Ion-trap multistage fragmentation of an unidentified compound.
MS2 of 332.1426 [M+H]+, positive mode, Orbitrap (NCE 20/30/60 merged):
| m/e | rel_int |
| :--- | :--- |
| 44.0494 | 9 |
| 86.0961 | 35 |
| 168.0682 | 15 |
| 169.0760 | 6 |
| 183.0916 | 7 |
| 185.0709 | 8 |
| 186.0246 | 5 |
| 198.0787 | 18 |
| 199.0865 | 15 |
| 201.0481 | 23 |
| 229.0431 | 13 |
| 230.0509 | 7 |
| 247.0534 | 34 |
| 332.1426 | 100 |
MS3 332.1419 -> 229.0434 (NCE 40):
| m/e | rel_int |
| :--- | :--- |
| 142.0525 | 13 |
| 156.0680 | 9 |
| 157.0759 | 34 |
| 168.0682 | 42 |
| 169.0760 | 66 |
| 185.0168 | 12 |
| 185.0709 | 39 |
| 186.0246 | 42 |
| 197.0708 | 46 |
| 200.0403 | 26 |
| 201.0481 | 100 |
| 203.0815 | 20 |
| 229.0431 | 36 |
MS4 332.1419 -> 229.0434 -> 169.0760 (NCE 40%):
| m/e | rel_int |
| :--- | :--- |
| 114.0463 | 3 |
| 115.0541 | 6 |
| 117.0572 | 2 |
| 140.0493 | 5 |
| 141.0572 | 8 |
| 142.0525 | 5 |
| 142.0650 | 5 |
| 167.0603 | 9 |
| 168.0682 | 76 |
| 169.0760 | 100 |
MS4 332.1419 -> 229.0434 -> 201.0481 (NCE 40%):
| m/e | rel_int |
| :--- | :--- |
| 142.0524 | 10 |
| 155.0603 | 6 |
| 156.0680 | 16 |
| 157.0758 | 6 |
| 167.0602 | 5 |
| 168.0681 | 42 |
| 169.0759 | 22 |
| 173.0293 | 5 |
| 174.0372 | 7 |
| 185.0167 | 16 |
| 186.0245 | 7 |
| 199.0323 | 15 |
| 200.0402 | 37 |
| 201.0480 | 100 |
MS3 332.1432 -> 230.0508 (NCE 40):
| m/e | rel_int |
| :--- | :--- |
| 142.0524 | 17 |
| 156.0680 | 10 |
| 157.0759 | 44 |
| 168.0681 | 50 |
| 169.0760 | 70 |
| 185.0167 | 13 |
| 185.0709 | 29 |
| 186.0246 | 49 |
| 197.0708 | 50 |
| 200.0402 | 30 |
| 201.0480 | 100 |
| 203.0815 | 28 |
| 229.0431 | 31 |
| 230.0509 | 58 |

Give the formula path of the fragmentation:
C17H22N3O2S+ -(C5H13NO)-> C12H9N2OS+ -(COS)-> C11H9N2+
C17H22N3O2S+ -(C5H13NO)-> C12H9N2OS+ -(CO)-> C11H9N2S+
C17H22N3O2S+ -(C5H12NO)-> C12H10N2OS+
Empirical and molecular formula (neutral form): C17H21N3O2S. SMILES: CCCCN1CN(c2ccc(C)cc2)c2ncccc2S1(=O)=O. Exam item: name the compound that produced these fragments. 2-BUTYL-4-(4-METHYLPHENYL)-3,4-DIHYDRO-2H-PYRIDO[2,3-E][1,2,4]THIADIAZINE 1,1-DIOXIDE.
